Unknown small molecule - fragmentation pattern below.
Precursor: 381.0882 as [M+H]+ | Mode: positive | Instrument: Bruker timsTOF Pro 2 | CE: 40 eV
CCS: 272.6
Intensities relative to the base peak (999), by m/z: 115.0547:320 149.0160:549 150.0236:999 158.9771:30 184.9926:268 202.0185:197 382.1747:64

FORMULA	C17H18Cl2N4O2
SMILES	CC1(Cn2cc(C(=O)NC3(c4c(Cl)cccc4Cl)CC3)nn2)COC1
